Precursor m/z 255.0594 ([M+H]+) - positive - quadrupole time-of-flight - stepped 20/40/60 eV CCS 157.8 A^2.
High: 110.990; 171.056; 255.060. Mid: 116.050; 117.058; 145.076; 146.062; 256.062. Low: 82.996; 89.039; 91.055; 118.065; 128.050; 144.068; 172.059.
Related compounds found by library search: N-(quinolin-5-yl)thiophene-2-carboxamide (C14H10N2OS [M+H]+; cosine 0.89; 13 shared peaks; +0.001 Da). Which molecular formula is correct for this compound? C14H10N2OS. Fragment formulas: 171.056 C10H7N2O+, 145.076 C9H9N2+, 128.050 C9H6N+, 110.990 C5H3OS+, 82.996 C4H3S+. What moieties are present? amide; benzene ring; pyridine; thiophene. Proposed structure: C(=O)(Nc1cnc2ccccc2c1)c1cccs1. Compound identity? N-(quinolin-3-yl)thiophene-2-carboxamide.
